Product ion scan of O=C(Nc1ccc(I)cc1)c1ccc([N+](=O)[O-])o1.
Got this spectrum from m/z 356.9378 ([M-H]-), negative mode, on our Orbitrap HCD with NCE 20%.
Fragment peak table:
45.993 | 18 (NO2-); 65.003 | 16 (C4HO-); 82.005 | 4 (C4H2O2-); 112.003 | 100 (C4H2NO3-); 126.905 | 2 (I-); 309.935 | 7 (C11H5INO2-); 356.936 | 40 (C11H6IN2O4-)
